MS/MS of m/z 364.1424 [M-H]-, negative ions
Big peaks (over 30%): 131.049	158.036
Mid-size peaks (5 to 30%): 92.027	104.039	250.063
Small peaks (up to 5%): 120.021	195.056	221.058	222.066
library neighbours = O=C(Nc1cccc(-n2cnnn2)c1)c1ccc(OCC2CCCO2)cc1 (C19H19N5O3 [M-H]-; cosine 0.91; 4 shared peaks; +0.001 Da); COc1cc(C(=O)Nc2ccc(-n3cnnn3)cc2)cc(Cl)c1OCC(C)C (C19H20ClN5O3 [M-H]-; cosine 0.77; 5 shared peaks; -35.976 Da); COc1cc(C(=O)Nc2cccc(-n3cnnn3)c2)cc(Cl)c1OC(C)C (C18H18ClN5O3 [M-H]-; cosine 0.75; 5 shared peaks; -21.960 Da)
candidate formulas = C14H28ClF3NO2P (-0.4 ppm), C19H19N5O3 (+2.4 ppm), C11H24ClN9OS (-4.5 ppm), C12H26ClF2N3O5 (-8.8 ppm); 71 CHNOPSFCl formulas within 10 ppm
formula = C19H19N5O3
smiles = O=C(Nc1ccc(-n2cnnn2)cc1)c1ccc(OCC2CCCO2)cc1
instrument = Bruker timsTOF Pro 2
collision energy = 60 eV
ccs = 201.2
